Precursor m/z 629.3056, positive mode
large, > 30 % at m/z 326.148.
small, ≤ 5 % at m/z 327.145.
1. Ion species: [2M+Na]+
2. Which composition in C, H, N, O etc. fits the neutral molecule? C16H21N3O3
3. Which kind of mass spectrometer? Bruker timsTOF Pro 2
4. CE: 20 eV
5. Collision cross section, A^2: 260.6
